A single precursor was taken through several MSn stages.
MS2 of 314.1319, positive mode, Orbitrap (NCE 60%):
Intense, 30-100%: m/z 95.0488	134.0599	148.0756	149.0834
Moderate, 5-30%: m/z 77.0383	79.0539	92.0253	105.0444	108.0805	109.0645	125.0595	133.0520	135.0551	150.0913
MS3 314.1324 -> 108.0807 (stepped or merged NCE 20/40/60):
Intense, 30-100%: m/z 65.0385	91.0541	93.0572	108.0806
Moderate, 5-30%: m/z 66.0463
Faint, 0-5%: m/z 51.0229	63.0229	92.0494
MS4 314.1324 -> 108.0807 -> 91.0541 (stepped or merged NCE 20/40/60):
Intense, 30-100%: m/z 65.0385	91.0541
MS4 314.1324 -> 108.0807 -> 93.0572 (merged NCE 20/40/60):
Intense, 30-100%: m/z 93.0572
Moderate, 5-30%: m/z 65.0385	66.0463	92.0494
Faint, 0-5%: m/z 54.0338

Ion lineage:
C17H20N3OS+ -(C10H10N2OS)-> C7H10N+ -(H3N)-> C7H7+
C17H20N3OS+ -(C10H10N2OS)-> C7H10N+ -(CH3)-> C6H7N+
{"adduct": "[M+H]+", "formula": "C17H19N3OS", "smiles": "COc1ccc(C(C)=NNC(=S)Nc2cccc(C)c2)cc1"}
